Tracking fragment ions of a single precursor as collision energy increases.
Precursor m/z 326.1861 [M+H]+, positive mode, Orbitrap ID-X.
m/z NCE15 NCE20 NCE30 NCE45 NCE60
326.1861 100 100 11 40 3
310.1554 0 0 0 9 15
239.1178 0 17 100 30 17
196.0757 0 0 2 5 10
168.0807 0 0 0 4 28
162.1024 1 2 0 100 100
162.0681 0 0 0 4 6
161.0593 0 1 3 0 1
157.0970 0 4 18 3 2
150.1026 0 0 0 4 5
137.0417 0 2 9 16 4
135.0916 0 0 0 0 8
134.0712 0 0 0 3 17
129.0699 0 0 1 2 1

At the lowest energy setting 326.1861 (C19H24N3O2+) is the base peak; at the highest, 162.1024 (C9H12N3+) is.
1. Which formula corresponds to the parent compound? C19H23N3O2
2. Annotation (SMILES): COc1cc2c(cc1OC)CN(c1ncnc3c1CCCC3)CC2
